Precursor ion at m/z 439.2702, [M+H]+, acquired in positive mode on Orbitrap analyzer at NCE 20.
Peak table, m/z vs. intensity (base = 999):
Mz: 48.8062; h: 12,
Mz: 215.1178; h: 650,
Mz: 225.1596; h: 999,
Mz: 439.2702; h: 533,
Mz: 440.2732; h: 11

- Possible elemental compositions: C25H34N4O3 (-0.4 ppm), C17H38N6O5S (+1.1 ppm), C24H39ClN2O3 (-4.6 ppm), C19H39ClN4O5 (+4.6 ppm); 35 CHNOPSFCl formulas within 5 ppm
- Which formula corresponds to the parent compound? C25H34N4O3
- Deduce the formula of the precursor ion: C25H35N4O3+
- What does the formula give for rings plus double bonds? 11
- Structure, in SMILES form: CCCCN1CCN(C(=O)C2CC(=O)N(c3ccc4c(c3)CCN4C(=O)C3CC3)C2)CC1
- Exam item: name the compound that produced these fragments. 4-(4-BUTYLPIPERAZINE-1-CARBONYL)-1-(1-CYCLOPROPANECARBONYL-2,3-DIHYDRO-1H-INDOL-5-YL)PYRROLIDIN-2-ONE
